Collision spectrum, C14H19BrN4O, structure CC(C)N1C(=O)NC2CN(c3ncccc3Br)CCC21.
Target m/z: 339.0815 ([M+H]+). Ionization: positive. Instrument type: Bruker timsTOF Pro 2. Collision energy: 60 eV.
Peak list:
mz	Rel. Int.	assignment
155.945	100.0	C5H3BrN+
157.077	77.2	C10H9N2+
171.963	28.0	C5H5BrN2+
184.971	81.8	C6H6BrN2+
237.002	65.8	C10H10BrN2+
280.005	32.8
282.007	34.9
Ion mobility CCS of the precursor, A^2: 163.6
